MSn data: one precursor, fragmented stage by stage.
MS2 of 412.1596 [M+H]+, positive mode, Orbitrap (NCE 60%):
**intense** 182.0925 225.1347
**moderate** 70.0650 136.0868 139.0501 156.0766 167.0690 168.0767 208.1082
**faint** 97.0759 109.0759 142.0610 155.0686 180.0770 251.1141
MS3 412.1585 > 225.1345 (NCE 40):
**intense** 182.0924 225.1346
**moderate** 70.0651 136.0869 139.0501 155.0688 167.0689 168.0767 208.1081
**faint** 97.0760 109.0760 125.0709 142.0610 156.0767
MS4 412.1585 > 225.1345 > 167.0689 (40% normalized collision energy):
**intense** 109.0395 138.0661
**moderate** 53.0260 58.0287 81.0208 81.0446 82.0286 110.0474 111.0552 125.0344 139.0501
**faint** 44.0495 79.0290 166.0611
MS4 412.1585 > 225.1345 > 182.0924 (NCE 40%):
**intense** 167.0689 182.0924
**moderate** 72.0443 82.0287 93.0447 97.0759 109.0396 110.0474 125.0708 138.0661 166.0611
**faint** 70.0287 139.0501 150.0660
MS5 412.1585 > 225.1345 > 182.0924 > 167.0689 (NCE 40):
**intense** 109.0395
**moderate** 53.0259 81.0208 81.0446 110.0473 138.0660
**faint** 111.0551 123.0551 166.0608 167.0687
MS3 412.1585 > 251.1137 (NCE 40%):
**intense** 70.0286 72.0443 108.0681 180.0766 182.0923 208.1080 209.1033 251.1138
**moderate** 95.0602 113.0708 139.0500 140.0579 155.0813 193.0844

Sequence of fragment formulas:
C18H21F3N5O3+ -(C8H4F3NO)-> C10H17N4O2+ -(C3H8N)-> C7H9N3O2+
C18H21F3N5O3+ -(C8H4F3NO)-> C10H17N4O2+ -(C2H5N)-> C8H12N3O2+ -(CH3)-> C7H9N3O2+
C18H21F3N5O3+ -(C7H6F3N)-> C11H15N4O3+
FORMULA	C18H20F3N5O3
SMILES	COc1cc(N2CCN(C(=O)Nc3cccc(C(F)(F)F)c3)CC2)nc(OC)n1
